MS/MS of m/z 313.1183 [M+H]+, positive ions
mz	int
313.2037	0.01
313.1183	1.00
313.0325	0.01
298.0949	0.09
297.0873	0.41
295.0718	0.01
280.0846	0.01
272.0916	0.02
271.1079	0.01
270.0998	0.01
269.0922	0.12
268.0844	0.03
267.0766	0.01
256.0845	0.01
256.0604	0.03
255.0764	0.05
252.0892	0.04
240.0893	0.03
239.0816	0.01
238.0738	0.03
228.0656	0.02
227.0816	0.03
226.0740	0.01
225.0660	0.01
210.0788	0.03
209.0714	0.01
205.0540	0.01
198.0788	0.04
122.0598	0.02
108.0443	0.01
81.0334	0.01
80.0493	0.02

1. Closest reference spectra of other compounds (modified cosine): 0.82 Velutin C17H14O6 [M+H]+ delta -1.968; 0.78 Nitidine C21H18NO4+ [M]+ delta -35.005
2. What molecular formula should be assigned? C17H16N2O4
3. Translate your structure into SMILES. COc1ccc(-c2nc3ccc(NC(C)=O)cc3o2)cc1OC
4. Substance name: N-[2-(3,4-dimethoxyphenyl)-1,3-benzoxazol-6-yl]acetamide
5. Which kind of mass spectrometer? Orbitrap ID-X
6. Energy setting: NCE 20/45/60 merged
